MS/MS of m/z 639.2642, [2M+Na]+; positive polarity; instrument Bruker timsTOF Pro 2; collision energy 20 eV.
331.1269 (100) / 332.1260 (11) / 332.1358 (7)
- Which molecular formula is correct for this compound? C15H20N2O5
